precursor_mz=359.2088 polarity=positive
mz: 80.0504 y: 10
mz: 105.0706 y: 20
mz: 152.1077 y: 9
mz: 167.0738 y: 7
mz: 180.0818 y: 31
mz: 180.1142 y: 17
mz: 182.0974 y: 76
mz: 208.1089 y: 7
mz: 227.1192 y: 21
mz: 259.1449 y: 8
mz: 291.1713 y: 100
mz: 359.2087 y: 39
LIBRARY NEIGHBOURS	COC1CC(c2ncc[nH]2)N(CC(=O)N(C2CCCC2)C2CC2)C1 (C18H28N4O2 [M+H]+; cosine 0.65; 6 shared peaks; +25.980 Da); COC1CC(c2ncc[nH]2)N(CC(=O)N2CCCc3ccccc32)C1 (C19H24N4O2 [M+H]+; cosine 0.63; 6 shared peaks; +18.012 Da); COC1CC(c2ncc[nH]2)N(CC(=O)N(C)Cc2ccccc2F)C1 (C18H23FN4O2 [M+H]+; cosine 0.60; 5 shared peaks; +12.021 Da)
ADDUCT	[M+H]+
FORMULA	C19H26N4O3
FRAGMENTS	291.1713 C16H23N2O3+; 227.1192 C14H15N2O+; 105.0706 C8H9+
GROUPS	amide; methoxy; tertiary amine; benzene ring; pyrrolidine; imidazole
SMILES	COCc1ccccc1CNC(=O)CN1CC(OC)CC1c1ncc[nH]1
INSTRUMENT	Bruker timsTOF Pro 2
COLLISION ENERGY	20/40/60 eV combined
CCS	188.1
